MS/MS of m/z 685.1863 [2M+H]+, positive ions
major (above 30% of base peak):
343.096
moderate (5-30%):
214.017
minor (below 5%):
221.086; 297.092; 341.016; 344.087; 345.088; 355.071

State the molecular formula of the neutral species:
C14H18N2O6S
Fragment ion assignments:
343.096 C14H19N2O6S+; 214.017 C8H8NO4S+
Which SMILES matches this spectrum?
COc1ccc(S(N)(=O)=O)cc1C(=O)N1CCC(C)(C(=O)O)C1
Instrument:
Bruker timsTOF Pro 2
CE:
40 eV
Collision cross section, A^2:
239.4
